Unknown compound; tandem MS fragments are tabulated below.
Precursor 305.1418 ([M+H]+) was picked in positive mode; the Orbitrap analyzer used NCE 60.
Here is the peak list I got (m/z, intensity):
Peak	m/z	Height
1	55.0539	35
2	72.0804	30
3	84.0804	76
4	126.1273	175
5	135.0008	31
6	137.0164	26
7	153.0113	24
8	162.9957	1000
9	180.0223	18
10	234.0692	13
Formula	C15H20N4OS
Smiles	O=C(NCCCCN1CCCC1)c1ccc2nsnc2c1
